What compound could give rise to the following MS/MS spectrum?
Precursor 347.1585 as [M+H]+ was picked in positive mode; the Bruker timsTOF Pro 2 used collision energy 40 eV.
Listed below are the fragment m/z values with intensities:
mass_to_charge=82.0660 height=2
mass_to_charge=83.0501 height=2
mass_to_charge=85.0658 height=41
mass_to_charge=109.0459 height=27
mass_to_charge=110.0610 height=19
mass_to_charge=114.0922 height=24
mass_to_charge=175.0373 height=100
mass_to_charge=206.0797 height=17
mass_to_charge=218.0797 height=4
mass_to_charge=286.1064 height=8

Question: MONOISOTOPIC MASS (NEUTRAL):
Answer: 346.1504
Question: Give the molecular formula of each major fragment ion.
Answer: 175.0373 C8H6F3O+; 114.0922 C6H12NO+; 85.0658 C5H9O+
Question: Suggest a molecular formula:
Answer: C16H21F3N2O3
Question: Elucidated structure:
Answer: O(c1ccccc1CN(C)C(=O)C1(OC)CCNCC1)C(F)(F)F
